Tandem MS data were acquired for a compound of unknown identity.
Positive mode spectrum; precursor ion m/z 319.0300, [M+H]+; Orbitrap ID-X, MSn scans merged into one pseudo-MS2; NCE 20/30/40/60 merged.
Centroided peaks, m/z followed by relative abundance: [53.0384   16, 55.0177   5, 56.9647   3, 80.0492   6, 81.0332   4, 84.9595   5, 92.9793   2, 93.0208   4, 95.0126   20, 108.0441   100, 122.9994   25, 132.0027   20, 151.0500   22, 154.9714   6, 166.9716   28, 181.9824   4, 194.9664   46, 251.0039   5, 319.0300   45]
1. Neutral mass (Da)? 318.0230
2. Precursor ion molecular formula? C15H12ClN2O2S+
3. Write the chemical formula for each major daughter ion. 194.9664 C9H4ClOS+; 166.9716 C8H4ClS+; 108.0441 C6H6NO+
4. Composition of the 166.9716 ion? C8H4ClS+
5. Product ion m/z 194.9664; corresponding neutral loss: C6H8N2O
6. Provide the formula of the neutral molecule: C15H11ClN2O2S
7. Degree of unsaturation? 11
8. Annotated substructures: amide; benzene ring; furan; thiophene; aryl chloride
9. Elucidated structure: CC(=NNC(=O)c1sc2ccccc2c1Cl)c1ccco1
10. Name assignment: 3-chloro-N'-[1-(2-furyl)ethylidene]-1-benzothiophene-2-carbohydrazide
